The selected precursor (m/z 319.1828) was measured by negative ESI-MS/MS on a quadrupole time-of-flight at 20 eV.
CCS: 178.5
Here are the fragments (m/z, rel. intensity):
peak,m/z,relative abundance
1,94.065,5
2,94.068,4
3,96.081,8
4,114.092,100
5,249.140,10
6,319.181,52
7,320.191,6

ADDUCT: [M-H]-
CANDIDATE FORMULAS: C18H25FN2O2 (+0.2 ppm), C13H26ClFN6 (+2.9 ppm), C16H30FO3P (-4.9 ppm), C18H28N2OS (-6.7 ppm), C14H21FN8 (+8.6 ppm); 17 CHNOPSFCl formulas within 10 ppm
FORMULA: C18H25FN2O2
GROUPS: alcohol, urea, benzene ring, aryl fluoride
SMILES: CN(CC(O)C1CC1)C(=O)NCC1(c2ccc(F)cc2)CCC1
